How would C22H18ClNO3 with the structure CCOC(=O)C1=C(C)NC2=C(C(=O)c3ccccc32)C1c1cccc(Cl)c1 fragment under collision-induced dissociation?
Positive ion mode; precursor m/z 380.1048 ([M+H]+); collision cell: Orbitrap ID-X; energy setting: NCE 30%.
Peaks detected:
240.0659	42	C14H10NO3+
268.0973	100	C16H14NO3+
298.0868	15	C20H12NO2+
334.0631	43	C20H13ClNO2+
